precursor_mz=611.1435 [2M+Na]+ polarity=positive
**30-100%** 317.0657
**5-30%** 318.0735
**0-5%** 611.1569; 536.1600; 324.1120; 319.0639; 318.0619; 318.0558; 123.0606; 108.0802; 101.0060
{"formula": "C10H13F3N4OS", "smiles": "CC1CCC(C(N)=O)CN1c1nnc(C(F)(F)F)s1", "instrument": "Bruker timsTOF Pro 2", "collision_energy": "stepped 20/40/60 eV", "ccs": "210.7"}
